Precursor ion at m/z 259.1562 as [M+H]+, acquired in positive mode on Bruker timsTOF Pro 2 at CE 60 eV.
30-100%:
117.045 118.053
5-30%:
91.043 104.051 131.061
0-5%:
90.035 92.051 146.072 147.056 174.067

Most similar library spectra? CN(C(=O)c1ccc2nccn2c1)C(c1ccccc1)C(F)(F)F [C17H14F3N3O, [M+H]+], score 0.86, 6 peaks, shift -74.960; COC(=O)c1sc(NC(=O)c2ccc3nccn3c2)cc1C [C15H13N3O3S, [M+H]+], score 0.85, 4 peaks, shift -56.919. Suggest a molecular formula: C14H18N4O. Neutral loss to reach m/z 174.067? C5H11N. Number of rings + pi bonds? 8. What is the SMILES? CN(C)CC1CN(C(=O)c2cnc3cc[nH]c3c2)C1.
